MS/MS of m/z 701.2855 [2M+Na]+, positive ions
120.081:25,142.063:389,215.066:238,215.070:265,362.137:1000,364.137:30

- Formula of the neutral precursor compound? C20H21NO4
- functional_groups: carboxylic acid, amide, benzene ring
- Propose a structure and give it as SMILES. O=C(O)CN(Cc1ccccc1)C(=O)c1cccc(C2CCOC2)c1
- Instrument: Bruker timsTOF Pro 2
- Which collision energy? 60 eV
- Collision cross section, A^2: 252.2
